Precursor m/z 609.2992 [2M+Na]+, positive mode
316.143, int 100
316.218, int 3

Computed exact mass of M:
293.1540
Deduce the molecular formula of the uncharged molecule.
C15H20FN3O2
Assign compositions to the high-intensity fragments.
316.143 C15H20FN3NaO2+
Instrument:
Bruker timsTOF Pro 2
CE:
20 eV
CCS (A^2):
256.1
